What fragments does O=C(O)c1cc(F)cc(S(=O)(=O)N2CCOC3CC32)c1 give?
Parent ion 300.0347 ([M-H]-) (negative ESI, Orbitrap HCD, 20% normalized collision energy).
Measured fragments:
MZ = 63.9622, rel_int = 3, assignment = O2S-
MZ = 64.9697, rel_int = 9, assignment = HO2S-
MZ = 132.0121, rel_int = 14, assignment = C4H6NO2S-
MZ = 158.9916, rel_int = 30, assignment = C6H4FO2S-
MZ = 162.0226, rel_int = 43, assignment = C5H8NO3S-
MZ = 162.0719, rel_int = 9
MZ = 256.0446, rel_int = 100, assignment = C11H11FNO3S-
MZ = 300.0346, rel_int = 51, assignment = C12H11FNO5S-
